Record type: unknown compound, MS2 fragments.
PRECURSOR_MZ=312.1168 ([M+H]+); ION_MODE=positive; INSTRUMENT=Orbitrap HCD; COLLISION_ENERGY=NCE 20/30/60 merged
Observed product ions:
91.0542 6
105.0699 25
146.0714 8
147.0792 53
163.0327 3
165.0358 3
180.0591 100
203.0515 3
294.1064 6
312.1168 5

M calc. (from [M+H]+): 312.1168 - 1.0073 = 311.1095 Da
5 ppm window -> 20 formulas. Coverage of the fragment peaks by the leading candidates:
C11H16F3N3O4 +0.7 ppm, 71%
C17H17N3OS +0.9 ppm, 100%
C16H19ClFNO2 +2.2 ppm, 70%
C14H18FN3O2S -2.7 ppm, 97%
C14H15F2N3O3 +4.4 ppm, 95%
Taking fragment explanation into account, C17H17N3OS ranks highest (+0.9 ppm; RDBE 11).
Given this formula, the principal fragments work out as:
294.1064 C17H16N3S+, loss of water (H2O)
180.0591 C8H10N3S+, loss of C9H8O
163.0327 C8H7N2S+, loss of C9H11NO
105.0699 C8H9+, loss of C9H9N3OS
91.0542 C7H7+, loss of C10H11N3OS; benzyl/tropylium
Pieces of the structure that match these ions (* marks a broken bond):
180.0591 *Nc1cc(-c2ccn[nH]2)sc1C
163.0327 *c1cc(-c2ccn[nH]2)sc1C
105.0699 *CCc1ccccc1
91.0542 *Cc1ccccc1
Answer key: N-[2-METHYL-5-(1H-PYRAZOL-5-YL)THIOPHEN-3-YL]-3-PHENYLPROPANAMIDE (C17H17N3OS); SMILES C(CC(=O)Nc1cc(-c2ccn[nH]2)sc1C)c1ccccc1
